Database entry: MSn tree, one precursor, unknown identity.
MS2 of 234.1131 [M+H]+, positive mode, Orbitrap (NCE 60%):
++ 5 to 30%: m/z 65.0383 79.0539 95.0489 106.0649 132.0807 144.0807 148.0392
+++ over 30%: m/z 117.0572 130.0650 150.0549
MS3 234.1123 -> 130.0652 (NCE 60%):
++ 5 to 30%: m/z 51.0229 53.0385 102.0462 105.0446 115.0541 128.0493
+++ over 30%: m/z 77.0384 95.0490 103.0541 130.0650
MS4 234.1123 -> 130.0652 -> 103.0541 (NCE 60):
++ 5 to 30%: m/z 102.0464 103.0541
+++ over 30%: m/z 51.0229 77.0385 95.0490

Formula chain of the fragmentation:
C13H16NO3+ -(C4H8O3)-> C9H8N+ -(CHN)-> C8H7+
Give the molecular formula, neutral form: C13H15NO3
Connectivity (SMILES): O=C(O)c1ccc(N2CC3CCC(C2)O3)cc1
